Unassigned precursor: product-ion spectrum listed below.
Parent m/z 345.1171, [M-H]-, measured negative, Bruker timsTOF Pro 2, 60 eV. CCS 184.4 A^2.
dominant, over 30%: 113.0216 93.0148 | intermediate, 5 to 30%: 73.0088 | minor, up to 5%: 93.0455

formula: C17H16F2N4O2
smiles: O=C(Nc1ccncc1)N1CCN(C(=O)c2ccc(F)cc2F)CC1
name: 4-(2,4-difluorobenzoyl)-N-(pyridin-4-yl)piperazine-1-carboxamide
